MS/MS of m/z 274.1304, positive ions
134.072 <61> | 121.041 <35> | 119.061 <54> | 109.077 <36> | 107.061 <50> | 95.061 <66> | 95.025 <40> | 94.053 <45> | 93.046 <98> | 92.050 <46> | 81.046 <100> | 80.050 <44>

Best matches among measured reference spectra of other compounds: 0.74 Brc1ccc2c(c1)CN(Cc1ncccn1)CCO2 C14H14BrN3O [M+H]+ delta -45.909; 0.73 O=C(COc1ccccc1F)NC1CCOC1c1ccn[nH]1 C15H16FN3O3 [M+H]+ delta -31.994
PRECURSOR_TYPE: [M+H]+
Which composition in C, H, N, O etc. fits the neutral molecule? C13H15N5O2
Determine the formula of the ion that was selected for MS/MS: C13H16N5O2+
Main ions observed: 134.072 C7H8N3+; 119.061 C7H7N2+; 95.061 C5H7N2+; 93.046 C5H5N2+; 81.046 C4H5N2+
Identify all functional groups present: amide, pyrazole
Translate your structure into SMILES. n1nccc(C(=O)NC2CCOC2c2ccn[nH]2)c1C
Instrument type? Bruker timsTOF Pro 2
Collision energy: 60 eV
CCS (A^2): 165.9
